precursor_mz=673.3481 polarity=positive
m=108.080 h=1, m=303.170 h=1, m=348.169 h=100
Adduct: [2M+Na]+
Formula: C19H23N3O2
Groups: amide; lactam; benzene ring
Smiles: CCn1ccc(CN(C)C(=O)CC2CC(=O)Nc3ccccc32)c1
Name: N-[(1-ethyl-1H-pyrrol-3-yl)methyl]-N-methyl-2-(2-oxo-1,2,3,4-tetrahydroquinolin-4-yl)acetamide
Instrument: Bruker timsTOF Pro 2
Collision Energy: 40 eV
Ccs: 262.1
